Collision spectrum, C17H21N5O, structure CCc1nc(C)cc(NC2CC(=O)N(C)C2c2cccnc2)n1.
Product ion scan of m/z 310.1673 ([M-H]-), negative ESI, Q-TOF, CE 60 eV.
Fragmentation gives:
MZ <- c(106.0450, 118.0395, 121.0641, 136.0873)
height <- c(0.15, 0.11, 0.12, 1.00)
CCS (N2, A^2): 178.4
